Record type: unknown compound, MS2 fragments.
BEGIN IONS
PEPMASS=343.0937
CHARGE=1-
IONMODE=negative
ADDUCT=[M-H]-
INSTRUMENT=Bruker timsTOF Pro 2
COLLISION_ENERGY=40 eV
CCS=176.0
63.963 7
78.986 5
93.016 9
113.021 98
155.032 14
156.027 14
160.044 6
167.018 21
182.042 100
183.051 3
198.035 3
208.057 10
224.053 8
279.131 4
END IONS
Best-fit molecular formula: C15H18F2N2O3S
Best-matching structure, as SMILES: O=C(NC1CS(=O)(=O)CC1N1CCCC1)c1ccc(F)c(F)c1
